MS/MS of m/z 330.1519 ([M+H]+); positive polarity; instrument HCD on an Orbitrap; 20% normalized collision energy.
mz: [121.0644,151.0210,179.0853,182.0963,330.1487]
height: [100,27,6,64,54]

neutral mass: 329.1449
formula: C19H23NO2S
fragments: 151.0210 C8H7OS+; 121.0644 C8H9O+
